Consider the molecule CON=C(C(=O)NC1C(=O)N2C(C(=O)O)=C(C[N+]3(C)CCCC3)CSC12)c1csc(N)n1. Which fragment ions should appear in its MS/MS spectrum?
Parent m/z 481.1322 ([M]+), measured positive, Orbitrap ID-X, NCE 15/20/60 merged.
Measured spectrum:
Tall [>30%]: [86.0964 125.0042 167.0277]
Medium [5-30%]: [80.0493 85.0105 97.0105 112.0215 126.0120 139.0326 140.0165 140.9992 156.0228 241.0395 324.0589 396.0434]
Short [<5%]: [124.0215 152.0162 181.0182 249.0268 277.0465]
